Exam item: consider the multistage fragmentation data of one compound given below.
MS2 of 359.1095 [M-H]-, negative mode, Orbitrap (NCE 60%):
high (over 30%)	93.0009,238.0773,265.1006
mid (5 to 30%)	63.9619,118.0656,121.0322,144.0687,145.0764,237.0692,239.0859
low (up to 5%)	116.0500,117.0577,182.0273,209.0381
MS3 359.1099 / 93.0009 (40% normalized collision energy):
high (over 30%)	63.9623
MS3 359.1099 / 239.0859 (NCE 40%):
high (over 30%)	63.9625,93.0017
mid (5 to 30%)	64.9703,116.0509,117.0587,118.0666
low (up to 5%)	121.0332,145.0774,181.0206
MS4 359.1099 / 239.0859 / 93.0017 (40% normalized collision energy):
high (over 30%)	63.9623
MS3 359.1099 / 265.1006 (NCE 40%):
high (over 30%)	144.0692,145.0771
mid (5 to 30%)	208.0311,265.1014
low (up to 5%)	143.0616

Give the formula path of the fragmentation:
C15H23N2O4S2-, minus C13H18N2O2S gives C2H5O2S-
C15H23N2O4S2-, minus C4H8O2S gives C11H15N2O2S-, minus C9H10N2 gives C2H5O2S-
C15H23N2O4S2-, minus C2H6O2S gives C13H17N2O2S-
Molecular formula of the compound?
C15H24N2O4S2
Connectivity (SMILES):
CCS(=O)(=O)N1CCc2ccc(NS(=O)(=O)CC(C)C)cc2C1
